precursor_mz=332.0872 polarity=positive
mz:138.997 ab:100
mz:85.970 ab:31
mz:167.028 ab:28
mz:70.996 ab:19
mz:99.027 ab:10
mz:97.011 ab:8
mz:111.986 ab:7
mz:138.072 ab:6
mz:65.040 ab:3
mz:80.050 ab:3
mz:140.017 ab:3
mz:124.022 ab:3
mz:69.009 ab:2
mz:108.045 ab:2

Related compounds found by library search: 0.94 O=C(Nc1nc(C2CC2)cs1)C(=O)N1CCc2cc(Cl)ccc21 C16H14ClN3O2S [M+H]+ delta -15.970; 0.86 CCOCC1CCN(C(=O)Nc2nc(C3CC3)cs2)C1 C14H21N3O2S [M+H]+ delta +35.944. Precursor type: [M+H]+. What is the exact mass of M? 331.0791. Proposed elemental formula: C16H14FN3O2S. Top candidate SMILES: O=C(Nc1nc(C2CC2)cs1)C(=O)N1CCc2cccc(F)c21. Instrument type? Bruker timsTOF Pro 2. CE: 60 eV. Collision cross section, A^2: 176.6.
